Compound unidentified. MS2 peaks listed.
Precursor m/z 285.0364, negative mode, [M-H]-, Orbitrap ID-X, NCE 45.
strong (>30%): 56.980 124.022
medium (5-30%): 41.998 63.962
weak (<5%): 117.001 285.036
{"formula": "C11H14N2O3S2", "groups": "amide; sulfonamide; thiazole", "smiles": "O=C(NS(=O)(=O)C1CCC1)c1cnc(C2CC2)s1"}
